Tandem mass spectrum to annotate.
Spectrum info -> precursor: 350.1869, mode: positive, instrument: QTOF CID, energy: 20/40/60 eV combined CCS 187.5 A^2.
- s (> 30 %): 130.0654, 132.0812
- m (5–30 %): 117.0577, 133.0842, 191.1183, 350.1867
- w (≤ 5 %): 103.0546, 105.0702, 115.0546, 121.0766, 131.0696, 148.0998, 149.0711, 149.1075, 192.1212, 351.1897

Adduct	[M+H]+
Formula	C21H23N3O2
Smiles	N1Cc2ccccc2CC1C(=O)Nc1ccc2c(c1)CCCN2C(C)=O
